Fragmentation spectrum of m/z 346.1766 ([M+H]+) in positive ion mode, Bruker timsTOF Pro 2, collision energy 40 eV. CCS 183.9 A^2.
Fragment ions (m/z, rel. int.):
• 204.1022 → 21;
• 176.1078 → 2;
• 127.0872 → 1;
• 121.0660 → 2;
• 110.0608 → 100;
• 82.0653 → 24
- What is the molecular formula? C18H23N3O4
- State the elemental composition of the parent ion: C18H24N3O4+
- Fragmentation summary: 204.1022 C12H14NO2+, 110.0608 C6H8NO+, 82.0653 C5H8N+
- Propose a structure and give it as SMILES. CC1(C(=O)NC2CC(=O)N(CCOc3ccccc3)C2)CCNC1=O
